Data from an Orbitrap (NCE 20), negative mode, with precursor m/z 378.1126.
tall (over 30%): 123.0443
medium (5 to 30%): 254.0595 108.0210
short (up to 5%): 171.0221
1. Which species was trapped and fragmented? [M-H]-
2. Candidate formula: C17H21N3O5S
3. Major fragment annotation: 254.0595 C10H12N3O3S-
4. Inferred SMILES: COc1ccccc1OCCNS(=O)(=O)c1cc2n(c1)CCCNC2=O
